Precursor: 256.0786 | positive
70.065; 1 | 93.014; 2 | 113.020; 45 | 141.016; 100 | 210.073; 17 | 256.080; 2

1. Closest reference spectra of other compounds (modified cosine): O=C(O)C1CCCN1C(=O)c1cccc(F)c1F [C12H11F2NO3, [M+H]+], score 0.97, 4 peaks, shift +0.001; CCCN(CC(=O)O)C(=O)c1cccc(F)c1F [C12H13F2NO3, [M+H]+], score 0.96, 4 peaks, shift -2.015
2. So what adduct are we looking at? [M+H]+
3. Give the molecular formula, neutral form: C12H11F2NO3
4. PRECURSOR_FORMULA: C12H12F2NO3+
5. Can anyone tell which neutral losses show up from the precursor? CH2O2 (formic acid (or H2O + CO)) to 210.073
6. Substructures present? carboxylic acid; amide; benzene ring; pyrrolidine; aryl fluoride
7. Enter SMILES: O=C(O)C1CCCN1C(=O)c1ccc(F)c(F)c1
8. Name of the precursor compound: (2R)-1-(3,4-difluorobenzoyl)pyrrolidine-2-carboxylic acid
9. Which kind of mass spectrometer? Bruker timsTOF Pro 2
10. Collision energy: 20/40/60 eV combined
11. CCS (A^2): 150.8
